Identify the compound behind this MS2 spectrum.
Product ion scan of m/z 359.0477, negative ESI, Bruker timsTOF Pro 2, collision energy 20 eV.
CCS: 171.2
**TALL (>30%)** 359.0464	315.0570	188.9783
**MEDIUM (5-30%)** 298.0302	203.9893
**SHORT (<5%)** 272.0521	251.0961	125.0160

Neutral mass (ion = [M-H]-): 359.0477 + 1.0073 = 360.0550 Da.
155 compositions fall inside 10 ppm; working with C14H17ClN2O5S (+0.9 ppm; RDBE 7).
Peak-by-peak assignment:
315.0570 C13H16ClN2O3S-, loss of carbon dioxide (CO2)
298.0302 C13H13ClNO3S-, loss of CH3NO2
272.0521 C12H15ClNO2S-, loss of C2HNO3
203.9893 C7H7ClNO2S-, loss of C7H9NO3
188.9783 C7H6ClO2S-, loss of C7H10N2O3
Taken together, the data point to Cc1c(C(=O)O)cc(Cl)cc1S(=O)(=O)N1CCC(C(N)=O)CC1 (C14H17ClN2O5S).
